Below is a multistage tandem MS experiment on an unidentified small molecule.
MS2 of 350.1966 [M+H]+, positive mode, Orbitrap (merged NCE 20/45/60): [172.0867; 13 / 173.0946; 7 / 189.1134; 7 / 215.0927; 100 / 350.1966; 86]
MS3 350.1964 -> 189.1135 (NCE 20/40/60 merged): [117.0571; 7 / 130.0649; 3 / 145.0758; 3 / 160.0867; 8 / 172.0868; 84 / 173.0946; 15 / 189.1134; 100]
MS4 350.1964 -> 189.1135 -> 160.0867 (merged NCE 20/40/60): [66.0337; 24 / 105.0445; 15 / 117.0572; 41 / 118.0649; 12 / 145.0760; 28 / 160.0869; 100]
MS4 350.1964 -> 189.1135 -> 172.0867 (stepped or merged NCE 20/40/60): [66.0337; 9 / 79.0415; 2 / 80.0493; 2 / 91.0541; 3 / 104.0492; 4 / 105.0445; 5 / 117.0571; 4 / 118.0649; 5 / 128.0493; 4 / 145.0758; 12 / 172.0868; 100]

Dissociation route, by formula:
C20H24N5O+ -(C10H11NO)-> C10H13N4+ -(CH3N)-> C9H10N3+
C20H24N5O+ -(C10H11NO)-> C10H13N4+ -(H3N)-> C10H10N3+
Question: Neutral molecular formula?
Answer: C20H23N5O
Question: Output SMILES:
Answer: Cn1nc(-c2cccnc2)cc1CNC(=O)NCCCc1ccccc1
